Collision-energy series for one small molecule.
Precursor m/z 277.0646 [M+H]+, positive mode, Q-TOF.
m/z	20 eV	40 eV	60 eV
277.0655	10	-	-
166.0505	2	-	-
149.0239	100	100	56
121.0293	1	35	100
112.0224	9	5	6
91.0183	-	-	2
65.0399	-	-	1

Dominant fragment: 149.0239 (C8H5O3+) at low energy, 121.0293 (C7H5O2+) at high energy.
1. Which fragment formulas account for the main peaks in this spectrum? 149.0239 C8H5O3+; 121.0293 C7H5O2+
2. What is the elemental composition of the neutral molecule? C13H12N2O3S
3. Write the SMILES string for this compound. CC(NC(=O)c1ccc2c(c1)OCO2)c1nccs1
